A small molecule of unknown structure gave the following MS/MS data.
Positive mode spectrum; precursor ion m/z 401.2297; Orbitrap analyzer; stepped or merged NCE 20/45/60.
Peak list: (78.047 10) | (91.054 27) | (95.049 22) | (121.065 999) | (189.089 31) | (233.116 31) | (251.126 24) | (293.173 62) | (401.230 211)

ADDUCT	[M+H]+
FORMULA	C20H28N6O3
SMILES	COc1ccc(CNc2nc(N(CCO)CCO)nc3c2ncn3C(C)C)cc1
